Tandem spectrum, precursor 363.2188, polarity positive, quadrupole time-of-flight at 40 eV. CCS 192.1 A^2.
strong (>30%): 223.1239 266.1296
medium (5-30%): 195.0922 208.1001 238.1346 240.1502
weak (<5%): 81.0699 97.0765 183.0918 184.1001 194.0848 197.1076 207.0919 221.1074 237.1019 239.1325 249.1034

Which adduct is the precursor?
[M+H]+
Elemental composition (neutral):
C22H26N4O
Structure, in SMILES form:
O=C(NC1CC=CCC1)N1CCC(c2nccc(-c3ccccc3)n2)CC1
